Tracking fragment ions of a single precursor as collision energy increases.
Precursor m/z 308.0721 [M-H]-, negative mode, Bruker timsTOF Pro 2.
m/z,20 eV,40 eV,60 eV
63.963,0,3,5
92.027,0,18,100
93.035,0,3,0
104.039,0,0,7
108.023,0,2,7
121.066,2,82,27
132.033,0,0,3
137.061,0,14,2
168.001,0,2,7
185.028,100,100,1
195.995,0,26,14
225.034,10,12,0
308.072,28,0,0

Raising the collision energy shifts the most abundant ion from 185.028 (C8H9O3S-) to 92.027 (C4H2N3-).
1. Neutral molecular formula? C13H15N3O4S
2. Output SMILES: CCOc1cccc(S(=O)(=O)Nc2noc(C3CC3)n2)c1
